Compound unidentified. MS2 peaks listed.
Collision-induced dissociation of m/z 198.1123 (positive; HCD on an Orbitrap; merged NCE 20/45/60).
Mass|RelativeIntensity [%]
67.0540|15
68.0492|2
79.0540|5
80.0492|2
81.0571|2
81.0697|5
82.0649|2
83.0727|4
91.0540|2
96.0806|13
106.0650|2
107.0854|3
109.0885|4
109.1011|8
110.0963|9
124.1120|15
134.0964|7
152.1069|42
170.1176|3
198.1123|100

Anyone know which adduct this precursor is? [M+H]+. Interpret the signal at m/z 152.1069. C9H14NO+. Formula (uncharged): C10H15NO3. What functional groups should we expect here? carboxylic acid, lactam, pyrrolidine. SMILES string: O=C1CCCCC2(C(=O)O)CCCN12.
